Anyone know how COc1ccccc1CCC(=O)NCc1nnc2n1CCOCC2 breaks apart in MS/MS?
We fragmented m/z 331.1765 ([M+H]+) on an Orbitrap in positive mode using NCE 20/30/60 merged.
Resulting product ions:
m/z,Intensität %
91.054,6.0
93.070,2.2
96.055,7.4
109.065,2.9
121.065,11.1
135.080,2.2
140.082,26.7
152.082,37.7
169.108,100.0
331.176,19.6
